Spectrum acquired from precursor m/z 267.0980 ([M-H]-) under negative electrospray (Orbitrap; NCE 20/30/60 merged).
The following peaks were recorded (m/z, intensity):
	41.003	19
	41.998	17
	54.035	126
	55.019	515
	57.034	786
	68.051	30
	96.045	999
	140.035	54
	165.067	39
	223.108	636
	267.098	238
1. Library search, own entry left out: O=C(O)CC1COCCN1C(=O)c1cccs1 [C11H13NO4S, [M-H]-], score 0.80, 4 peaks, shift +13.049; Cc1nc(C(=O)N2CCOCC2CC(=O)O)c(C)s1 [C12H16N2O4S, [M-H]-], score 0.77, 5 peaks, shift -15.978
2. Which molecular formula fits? C12H16N2O5
3. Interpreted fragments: 223.108 C11H15N2O3-; 96.045 C5H6NO-; 57.034 C3H5O-; 55.019 C3H3O-; 54.035 C3H4N-
4. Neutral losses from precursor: CO2 (carbon dioxide) to 223.108
5. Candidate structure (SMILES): Cc1nc(C)c(C(=O)N2CCOCC2CC(=O)O)o1
